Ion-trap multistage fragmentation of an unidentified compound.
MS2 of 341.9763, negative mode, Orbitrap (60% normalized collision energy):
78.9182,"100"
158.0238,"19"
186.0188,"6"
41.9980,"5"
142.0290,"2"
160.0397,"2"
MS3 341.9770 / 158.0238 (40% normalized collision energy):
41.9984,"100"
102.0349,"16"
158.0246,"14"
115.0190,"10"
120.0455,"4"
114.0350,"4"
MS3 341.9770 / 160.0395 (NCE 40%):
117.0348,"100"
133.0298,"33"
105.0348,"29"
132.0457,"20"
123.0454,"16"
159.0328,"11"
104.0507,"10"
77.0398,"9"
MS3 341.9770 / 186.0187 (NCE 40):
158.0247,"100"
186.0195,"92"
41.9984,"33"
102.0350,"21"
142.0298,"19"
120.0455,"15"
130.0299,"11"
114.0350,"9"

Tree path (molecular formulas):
C16H9BrNO3-, minus C7H5BrO gives C9H4NO2-
C16H9BrNO3-, minus C7H3BrO gives C9H6NO2-
C16H9BrNO3-, minus C6H5Br gives C10H4NO3-
1. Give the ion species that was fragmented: [M-H]-
2. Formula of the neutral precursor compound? C16H10BrNO3
3. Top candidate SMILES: O=C(Nc1ccc2oc(=O)ccc2c1)c1cccc(Br)c1
